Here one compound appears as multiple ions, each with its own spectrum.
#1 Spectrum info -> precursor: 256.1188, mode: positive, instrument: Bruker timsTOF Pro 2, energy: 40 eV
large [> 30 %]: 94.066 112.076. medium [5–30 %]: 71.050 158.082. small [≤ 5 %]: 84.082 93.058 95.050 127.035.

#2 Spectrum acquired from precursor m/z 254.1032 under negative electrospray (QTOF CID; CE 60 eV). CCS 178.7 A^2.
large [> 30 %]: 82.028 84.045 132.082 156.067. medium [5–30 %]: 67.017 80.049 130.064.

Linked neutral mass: 255.1115 from 256.1188 as [M+H]+; 255.1105 from 254.1032 as [M-H]-
- Formula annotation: C12H17NO5
- Peak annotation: from the [M+H]+ precursor, 158.082 C7H12NO3+, 112.076 C6H10NO+, 94.066 C6H8N+, 71.050 C4H7O+
- Elucidated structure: O=C(O)C1CC2OCCC2N1C(=O)C1CCCO1
